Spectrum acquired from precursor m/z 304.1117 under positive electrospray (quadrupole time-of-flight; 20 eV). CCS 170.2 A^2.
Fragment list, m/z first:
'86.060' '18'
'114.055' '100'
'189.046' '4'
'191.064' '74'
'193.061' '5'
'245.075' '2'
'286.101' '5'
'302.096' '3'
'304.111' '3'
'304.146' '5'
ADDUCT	[M+H]+
NEUTRAL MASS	303.1041
CANDIDATE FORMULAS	C7H19ClFN7OS (0.0 ppm), C15H17N3O2S (+0.9 ppm), C10H17F4N3OS (+5.2 ppm), C9H17ClF3N5O (-9.7 ppm); 45 CHNOPSFCl formulas within 10 ppm
FORMULA	C15H17N3O2S
SMILES	CC(=O)N(C)CC(=O)Nc1nc(Cc2ccccc2)cs1
